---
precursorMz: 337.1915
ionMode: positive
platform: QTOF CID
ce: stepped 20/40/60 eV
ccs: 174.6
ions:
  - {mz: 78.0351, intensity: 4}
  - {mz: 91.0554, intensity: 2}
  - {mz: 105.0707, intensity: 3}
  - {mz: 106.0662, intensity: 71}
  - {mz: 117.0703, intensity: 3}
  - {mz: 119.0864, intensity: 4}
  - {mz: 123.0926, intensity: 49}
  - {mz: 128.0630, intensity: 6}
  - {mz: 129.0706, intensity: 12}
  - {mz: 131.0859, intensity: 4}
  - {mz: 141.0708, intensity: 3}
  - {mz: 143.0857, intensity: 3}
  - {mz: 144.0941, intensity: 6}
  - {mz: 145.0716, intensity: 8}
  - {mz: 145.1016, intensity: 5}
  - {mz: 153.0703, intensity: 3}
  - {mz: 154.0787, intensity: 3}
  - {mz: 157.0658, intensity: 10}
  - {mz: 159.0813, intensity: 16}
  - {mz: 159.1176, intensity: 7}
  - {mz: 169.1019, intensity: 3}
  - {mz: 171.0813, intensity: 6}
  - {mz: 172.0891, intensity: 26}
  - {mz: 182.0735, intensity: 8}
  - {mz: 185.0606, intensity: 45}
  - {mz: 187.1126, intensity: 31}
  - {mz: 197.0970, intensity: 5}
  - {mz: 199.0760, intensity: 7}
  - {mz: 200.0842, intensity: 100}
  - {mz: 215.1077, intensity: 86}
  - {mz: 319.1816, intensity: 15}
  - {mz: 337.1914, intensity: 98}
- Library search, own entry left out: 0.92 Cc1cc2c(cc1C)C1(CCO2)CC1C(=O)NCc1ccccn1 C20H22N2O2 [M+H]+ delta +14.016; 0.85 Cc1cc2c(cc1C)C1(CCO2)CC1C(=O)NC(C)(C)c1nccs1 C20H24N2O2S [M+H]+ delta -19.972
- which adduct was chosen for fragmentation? [M+H]+
- Candidate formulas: C21H24N2O2 (+1.3 ppm), C14H29FN4S2 (+7.3 ppm), C13H25FN4O5 (+9.9 ppm); 32 CHNOPSFCl formulas within 10 ppm
- Formula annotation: C21H24N2O2
- Which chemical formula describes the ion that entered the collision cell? C21H25N2O2+
- In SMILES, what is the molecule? c12cc(C)c(C)cc1C1(CCO2)CC1C(=O)NC(C)c1ccccn1
